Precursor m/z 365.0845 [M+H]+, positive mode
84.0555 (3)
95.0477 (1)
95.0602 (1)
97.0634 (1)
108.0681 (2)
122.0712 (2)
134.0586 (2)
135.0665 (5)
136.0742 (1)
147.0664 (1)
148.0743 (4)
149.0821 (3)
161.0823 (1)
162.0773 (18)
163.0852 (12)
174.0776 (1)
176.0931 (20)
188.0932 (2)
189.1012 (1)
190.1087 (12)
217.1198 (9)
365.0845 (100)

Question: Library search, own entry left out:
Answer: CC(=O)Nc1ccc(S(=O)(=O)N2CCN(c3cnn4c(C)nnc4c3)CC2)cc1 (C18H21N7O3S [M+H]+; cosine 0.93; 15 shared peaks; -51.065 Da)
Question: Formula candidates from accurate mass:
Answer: C12H15F6N2O2P (-0.9 ppm), C14H16N6O2S2 (-1.1 ppm), C13H16Cl2F2N6 (-2.6 ppm); 77 CHNOPSFCl formulas within 5 ppm
Question: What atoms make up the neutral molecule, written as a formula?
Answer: C14H16N6O2S2
Question: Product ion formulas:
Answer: 217.1198 C10H13N6+, 190.1087 C9H12N5+, 176.0931 C8H10N5+, 163.0852 C7H9N5+, 162.0773 C7H8N5+, 135.0665 C6H7N4+
Question: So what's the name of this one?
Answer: 1-{3-METHYL-[1,2,4]TRIAZOLO[4,3-B]PYRIDAZIN-7-YL}-4-(THIOPHENE-2-SULFONYL)PIPERAZINE
Question: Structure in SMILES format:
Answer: Cc1nnc2cc(N3CCN(S(=O)(=O)c4cccs4)CC3)cnn12
Question: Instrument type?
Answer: Orbitrap ID-X
Question: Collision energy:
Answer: NCE 20/60 merged
